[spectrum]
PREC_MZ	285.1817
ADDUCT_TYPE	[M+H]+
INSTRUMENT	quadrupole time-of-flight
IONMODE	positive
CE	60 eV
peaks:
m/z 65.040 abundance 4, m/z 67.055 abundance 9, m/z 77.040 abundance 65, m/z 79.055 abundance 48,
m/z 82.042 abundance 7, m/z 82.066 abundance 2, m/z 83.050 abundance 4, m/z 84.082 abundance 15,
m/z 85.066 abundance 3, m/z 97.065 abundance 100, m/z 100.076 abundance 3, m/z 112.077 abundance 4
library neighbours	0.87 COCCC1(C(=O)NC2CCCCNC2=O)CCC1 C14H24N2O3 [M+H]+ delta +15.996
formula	C14H24N2O4
fragments	97.065 C6H9O+, 84.082 C5H10N+, 79.055 C6H7+, 77.040 C6H5+, 67.055 C5H7+
smiles	COCC1(C(=O)N2CCCC(C(N)=O)C2)CCOCC1
name	1-[4-(methoxymethyl)oxane-4-carbonyl]piperidine-3-carboxamide
